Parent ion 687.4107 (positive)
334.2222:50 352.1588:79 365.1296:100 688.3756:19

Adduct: [2M+Na]+
Formula: C19H28N2O3
Instrument: Bruker timsTOF Pro 2
Collision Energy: 40 eV
Ccs: 260.6
